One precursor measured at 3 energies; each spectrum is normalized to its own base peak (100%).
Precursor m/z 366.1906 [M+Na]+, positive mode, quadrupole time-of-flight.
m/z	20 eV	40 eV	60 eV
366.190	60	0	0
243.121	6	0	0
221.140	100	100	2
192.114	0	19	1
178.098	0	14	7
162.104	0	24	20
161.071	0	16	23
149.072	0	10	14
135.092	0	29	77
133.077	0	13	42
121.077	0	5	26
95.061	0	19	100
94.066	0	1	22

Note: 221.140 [C11H17N4O+] is the top peak at low CE, replaced by 95.061 [C5H7N2+] once the energy is high.
Q: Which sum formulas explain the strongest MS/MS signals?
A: 221.140 C11H17N4O+; 192.114 C10H14N3O+; 178.098 C9H12N3O+; 162.104 C9H12N3+; 161.071 C9H9N2O+; 149.072 C8H9N2O+; 135.092 C8H11N2+; 133.077 C8H9N2+
Q: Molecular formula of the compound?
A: C18H25N5O2
Q: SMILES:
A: CNC(=O)C1CN(Cc2noc3c2CCCC3)CC1c1cnn(C)c1
